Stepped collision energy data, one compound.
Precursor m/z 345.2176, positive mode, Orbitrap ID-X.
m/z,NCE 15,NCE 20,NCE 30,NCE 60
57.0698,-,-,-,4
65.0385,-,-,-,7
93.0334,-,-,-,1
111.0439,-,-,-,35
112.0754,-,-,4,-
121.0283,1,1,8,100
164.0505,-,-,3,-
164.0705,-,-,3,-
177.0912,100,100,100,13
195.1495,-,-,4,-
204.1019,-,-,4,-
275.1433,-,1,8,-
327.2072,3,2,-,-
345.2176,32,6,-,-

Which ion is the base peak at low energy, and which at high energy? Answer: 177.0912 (C11H13O2+) and 121.0283 (C7H5O2+), respectively.
ADDUCT: [M+H]+
FRAGMENTS: 177.0912 C11H13O2+; 121.0283 C7H5O2+
FORMULA: C20H28N2O3
SMILES: CC(C)COc1cccc(C(=O)N2CCCCC2C2CNC(=O)C2)c1
